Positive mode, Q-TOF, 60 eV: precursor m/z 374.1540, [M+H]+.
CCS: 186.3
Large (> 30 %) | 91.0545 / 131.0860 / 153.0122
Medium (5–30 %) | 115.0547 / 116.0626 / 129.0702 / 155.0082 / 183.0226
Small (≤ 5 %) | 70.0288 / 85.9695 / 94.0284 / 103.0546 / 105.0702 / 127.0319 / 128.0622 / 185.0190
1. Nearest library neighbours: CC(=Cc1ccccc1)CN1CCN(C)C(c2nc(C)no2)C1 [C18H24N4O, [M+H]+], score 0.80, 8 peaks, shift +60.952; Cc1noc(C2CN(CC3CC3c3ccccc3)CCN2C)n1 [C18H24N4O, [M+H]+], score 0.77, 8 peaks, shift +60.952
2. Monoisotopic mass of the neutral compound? 373.1460
3. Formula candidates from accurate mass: C12H23N9OS2 (+0.1 ppm), C14H18F3N7O2 (-1.8 ppm), C19H23N3O3S (+1.9 ppm), C17H20FN7S (-4.7 ppm); 87 CHNOPSFCl formulas within 10 ppm
4. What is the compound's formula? C19H23N3O3S
5. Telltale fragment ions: 91.0545 = benzyl/tropylium
6. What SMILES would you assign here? O=C(Nc1nc2c(s1)COCC2)N1CCOC(CCc2ccccc2)C1
